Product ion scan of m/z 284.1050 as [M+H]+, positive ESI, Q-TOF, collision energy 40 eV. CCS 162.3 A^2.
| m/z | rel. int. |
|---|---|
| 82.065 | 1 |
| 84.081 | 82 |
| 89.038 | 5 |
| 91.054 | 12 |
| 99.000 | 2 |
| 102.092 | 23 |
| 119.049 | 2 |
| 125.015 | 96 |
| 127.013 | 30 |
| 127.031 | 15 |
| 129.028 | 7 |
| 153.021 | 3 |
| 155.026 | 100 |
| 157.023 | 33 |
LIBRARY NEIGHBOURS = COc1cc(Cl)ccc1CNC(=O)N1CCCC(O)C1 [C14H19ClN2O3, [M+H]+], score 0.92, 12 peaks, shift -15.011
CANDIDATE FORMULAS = C14H18ClNO3 (+0.7 ppm), C12H14FN3O4 (+3.1 ppm), C11H19ClFNO4 (-3.3 ppm), C8H19ClN5O2P (+4.4 ppm); 28 CHNOPSFCl formulas within 10 ppm
FORMULA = C14H18ClNO3
DIAGNOSTIC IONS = 125.015 = chlorobenzyl, 91.054 = benzyl/tropylium, 84.081 = tetrahydropyridinium (piperidine type)
GROUPS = amide; alcohol; methoxy; benzene ring; piperidine; aryl chloride
SMILES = COc1ccc(Cl)cc1CC(=O)N1CCCC(O)C1
